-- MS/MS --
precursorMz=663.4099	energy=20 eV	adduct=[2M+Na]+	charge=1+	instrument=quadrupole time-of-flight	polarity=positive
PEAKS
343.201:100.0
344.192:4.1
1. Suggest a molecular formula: C18H28N2O3
